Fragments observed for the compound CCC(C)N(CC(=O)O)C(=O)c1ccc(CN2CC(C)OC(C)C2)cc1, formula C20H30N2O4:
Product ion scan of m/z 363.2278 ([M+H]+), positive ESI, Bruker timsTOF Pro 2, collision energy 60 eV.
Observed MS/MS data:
91.0542 100
118.0417 9
90.0465 9
84.0808 5
119.0724 3
105.0700 3
130.0847 3
120.0802 3
105.0337 2
65.0387 2
